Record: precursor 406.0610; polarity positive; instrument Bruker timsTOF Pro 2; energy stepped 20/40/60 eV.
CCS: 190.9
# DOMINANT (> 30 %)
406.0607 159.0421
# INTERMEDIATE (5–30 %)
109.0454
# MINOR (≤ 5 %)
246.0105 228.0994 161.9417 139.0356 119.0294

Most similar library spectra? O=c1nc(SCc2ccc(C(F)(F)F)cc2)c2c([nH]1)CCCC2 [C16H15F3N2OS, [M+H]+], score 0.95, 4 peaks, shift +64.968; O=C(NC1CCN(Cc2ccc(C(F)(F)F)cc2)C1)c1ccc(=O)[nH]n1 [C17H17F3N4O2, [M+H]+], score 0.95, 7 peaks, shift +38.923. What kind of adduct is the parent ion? [M+H]+. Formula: C16H15ClF3N3O2S. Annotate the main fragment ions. 228.0994 C12H13F3N+, 161.9417 C4HClNO2S+, 159.0421 C8H6F3+, 109.0454 C7H6F+. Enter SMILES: O=C(NC1CCN(Cc2ccc(C(F)(F)F)cc2)C1)c1snc(O)c1Cl.
